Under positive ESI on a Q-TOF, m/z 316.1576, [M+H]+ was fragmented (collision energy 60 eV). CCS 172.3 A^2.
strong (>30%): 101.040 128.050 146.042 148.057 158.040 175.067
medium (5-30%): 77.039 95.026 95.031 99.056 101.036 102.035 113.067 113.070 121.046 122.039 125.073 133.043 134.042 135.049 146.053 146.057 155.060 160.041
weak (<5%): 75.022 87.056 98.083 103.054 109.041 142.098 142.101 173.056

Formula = C16H18FN5O
Groups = tertiary amine; urea; benzene ring; pyrazole; aryl fluoride
Smiles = O=C1NCCN1C1CN(Cc2c[nH]nc2-c2ccccc2F)C1
